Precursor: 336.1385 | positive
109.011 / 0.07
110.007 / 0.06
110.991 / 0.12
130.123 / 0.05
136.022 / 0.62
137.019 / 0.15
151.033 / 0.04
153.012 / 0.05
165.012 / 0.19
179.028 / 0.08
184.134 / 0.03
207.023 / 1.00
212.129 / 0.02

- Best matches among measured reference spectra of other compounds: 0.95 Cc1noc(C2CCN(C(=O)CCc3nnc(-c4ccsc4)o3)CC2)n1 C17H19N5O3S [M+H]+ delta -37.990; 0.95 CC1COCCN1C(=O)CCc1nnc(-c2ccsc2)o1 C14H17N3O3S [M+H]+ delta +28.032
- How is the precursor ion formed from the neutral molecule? [M+H]+
- Neutral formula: C16H21N3O3S
- Contained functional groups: amide; thiophene
- Translate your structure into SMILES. N(CC)(CC1CCOC1)C(=O)CCc1nnc(-c2ccsc2)o1
- MS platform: Bruker timsTOF Pro 2
- Energy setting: 40 eV
- CCS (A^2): 178.6
